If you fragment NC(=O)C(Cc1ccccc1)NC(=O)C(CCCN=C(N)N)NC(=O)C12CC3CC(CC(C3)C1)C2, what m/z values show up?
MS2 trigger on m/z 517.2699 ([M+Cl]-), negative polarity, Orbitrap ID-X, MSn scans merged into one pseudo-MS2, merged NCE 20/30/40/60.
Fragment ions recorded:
```
• (517.268 m/z, 41)
• (481.291 m/z, 100) <C26H37N6O3->
• (463.281 m/z, 14) <C26H35N6O2->
• (439.269 m/z, 5)
• (421.260 m/z, 11) <C25H33N4O2->
• (292.202 m/z, 20) <C16H26N3O2->
• (272.139 m/z, 6) <C15H18N3O2->
• (242.129 m/z, 9) <C14H16N3O->
```
